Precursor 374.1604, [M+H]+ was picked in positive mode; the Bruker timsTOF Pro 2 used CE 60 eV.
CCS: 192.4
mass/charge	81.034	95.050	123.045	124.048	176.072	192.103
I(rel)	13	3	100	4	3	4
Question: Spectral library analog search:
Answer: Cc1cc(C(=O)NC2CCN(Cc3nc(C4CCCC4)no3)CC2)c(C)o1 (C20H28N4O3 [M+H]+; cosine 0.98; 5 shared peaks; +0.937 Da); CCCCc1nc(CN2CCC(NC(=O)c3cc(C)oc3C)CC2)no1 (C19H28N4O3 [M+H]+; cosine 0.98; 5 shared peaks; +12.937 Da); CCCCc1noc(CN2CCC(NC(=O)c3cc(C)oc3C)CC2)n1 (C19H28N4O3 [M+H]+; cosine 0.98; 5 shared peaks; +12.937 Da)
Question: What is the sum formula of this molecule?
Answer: C20H23NO6
Question: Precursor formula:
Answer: C20H24NO6+
Question: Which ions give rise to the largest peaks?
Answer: 192.103 C11H14NO2+, 123.045 C7H7O2+, 81.034 C5H5O+
Question: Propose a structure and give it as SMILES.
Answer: COc1cc2c(cc1OC)C(CC(=O)O)N(C(=O)c1cc(C)oc1C)CC2
Question: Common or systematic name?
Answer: 2-[2-(2,5-dimethylfuran-3-carbonyl)-6,7-dimethoxy-1,2,3,4-tetrahydroisoquinolin-1-yl]acetic acid
